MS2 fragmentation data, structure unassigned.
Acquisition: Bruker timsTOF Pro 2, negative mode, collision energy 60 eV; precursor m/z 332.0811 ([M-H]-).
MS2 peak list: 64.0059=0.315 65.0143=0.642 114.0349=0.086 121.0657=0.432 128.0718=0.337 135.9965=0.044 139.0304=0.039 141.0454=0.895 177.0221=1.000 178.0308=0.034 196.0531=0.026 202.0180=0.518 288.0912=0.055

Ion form [M-H]-; neutral M computed as 332.0811 + 1.0073 = 333.0884.
74 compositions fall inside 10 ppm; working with C16H16ClN3O3 (+1.1 ppm; RDBE 10).
The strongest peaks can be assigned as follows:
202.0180 C10H5ClN3-, loss of C6H10O3
177.0221 C9H6ClN2-, loss of C7H9NO3
141.0454 C9H5N2-, loss of C7H10ClNO3
128.0718 C6H10NO2-, loss of C10H5ClN2O
65.0143 C3HN2-, loss of C13H14ClNO3
Hence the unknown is O=C(O)C1CCCN(C(=O)c2cc(-c3ccccc3Cl)[nH]n2)C1, corresponding to C16H16ClN3O3.
Exact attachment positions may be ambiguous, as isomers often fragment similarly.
